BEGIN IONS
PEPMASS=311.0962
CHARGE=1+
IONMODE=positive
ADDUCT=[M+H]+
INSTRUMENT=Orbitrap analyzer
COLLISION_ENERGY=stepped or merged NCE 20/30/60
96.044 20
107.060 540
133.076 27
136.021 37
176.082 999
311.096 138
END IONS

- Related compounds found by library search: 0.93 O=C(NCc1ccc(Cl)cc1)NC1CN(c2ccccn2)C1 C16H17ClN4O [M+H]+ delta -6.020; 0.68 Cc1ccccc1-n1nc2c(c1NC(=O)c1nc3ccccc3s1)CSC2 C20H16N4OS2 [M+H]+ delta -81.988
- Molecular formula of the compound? C16H14N4OS
- Suggested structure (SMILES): O=C(NC1CN(c2ccccn2)C1)c1nc2ccccc2s1
